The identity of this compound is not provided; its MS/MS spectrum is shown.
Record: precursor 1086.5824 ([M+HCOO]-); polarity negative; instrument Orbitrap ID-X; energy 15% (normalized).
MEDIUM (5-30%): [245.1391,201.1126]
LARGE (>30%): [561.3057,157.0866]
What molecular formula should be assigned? C53H87NO19
What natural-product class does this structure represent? Polyketides / Macrolides
State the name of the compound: Tylvalosin
Candidate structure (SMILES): CCC1OC(=O)CC(OC(C)=O)C(C)C(OC2OC(C)C(OC3CC(C)(O)C(OC(=O)CC(C)C)C(C)O3)C(N(C)C)C2O)C(CC=O)CC(C)C(=O)C=CC(C)=CC1COC1OC(C)C(O)C(OC)C1OC
